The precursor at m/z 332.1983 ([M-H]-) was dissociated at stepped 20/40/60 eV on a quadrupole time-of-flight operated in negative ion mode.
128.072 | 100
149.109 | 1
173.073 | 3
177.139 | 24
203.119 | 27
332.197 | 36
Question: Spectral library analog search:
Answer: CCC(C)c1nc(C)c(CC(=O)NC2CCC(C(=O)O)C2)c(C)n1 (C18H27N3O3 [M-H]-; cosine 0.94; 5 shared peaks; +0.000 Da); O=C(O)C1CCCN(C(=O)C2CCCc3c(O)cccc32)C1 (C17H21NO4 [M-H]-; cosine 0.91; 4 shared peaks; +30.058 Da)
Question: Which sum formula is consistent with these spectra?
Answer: C18H27N3O3
Question: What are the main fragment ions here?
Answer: 203.119 C12H15N2O-, 177.139 C11H17N2-, 173.073 C10H9N2O-, 128.072 C6H10NO2-
Question: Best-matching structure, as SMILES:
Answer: CCC(C)c1nc(C)c(CC(=O)N2CCC(C)(C(=O)O)C2)c(C)n1
